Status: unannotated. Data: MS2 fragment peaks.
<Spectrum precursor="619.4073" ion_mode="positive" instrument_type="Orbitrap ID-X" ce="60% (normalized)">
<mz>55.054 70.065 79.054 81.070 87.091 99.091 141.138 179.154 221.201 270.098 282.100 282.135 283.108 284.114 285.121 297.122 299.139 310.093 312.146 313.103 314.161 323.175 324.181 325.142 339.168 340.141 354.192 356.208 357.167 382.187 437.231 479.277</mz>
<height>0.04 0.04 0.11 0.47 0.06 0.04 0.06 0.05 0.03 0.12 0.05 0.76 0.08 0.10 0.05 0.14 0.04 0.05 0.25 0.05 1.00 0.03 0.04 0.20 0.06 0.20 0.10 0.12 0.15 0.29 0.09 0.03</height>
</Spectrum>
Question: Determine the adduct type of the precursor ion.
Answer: [M+H]+
Question: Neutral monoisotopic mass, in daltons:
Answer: 618.4006
Question: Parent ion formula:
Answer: C34H51N8O3+
Question: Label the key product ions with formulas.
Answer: 314.161 C16H20N5O2+, 282.135 C15H16N5O+, 81.070 C6H9+
Question: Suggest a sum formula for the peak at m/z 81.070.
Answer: C6H9+
Question: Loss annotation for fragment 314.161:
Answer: C18H31N3O
Question: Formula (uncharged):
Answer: C34H50N8O3
Question: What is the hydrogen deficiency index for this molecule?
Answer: 14
Question: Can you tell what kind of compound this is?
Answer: Pteridines and derivatives
Question: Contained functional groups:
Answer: amide; lactam; methoxy; tertiary amine; aniline nitrogen; benzene ring; piperazine
Question: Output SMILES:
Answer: CCC1C(=O)N(C)c2cnc(Nc3ccc(C(=O)NC4CCC(N5CCN(CC6CC6)CC5)CC4)cc3OC)nc2N1C(C)C
Question: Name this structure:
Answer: Volasertib
